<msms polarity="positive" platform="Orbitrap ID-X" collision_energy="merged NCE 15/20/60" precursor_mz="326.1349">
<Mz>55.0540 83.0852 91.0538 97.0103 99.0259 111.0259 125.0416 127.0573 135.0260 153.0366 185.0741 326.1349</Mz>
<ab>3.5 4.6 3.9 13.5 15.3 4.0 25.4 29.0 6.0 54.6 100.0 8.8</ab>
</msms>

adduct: [M+H]+
precursor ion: C15H24N3OS2+
formula: C15H23N3OS2
rdbe: 6
smiles: CCc1c(C(=O)NNC(=S)NC2CCCCC2)csc1C
